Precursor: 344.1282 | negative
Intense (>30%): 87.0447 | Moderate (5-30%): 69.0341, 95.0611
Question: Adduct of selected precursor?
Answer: [M-H]-
Question: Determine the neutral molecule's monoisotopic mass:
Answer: 345.1358
Question: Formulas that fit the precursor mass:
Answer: C13H25ClFNO6 (+0.1 ppm), C14H23N3O5S (-1.1 ppm), C9H24ClN7O3S (+1.4 ppm), C15H16FN7O2 (+1.5 ppm); 31 CHNOPSFCl formulas within 5 ppm
Question: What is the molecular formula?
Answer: C14H23N3O5S
Question: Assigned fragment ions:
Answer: 95.0611 C5H7N2-, 87.0447 C4H7O2-, 69.0341 C4H5O-
Question: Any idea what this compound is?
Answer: 2-{1-[(1-ethyl-1H-pyrazol-4-yl)sulfonyl]-4-hydroxypiperidin-4-yl}-2-methylpropanoic acid
Question: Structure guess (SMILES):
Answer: CCn1cc(S(=O)(=O)N2CCC(O)(C(C)(C)C(=O)O)CC2)cn1
Question: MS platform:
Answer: Orbitrap ID-X
Question: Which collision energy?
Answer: NCE 60%
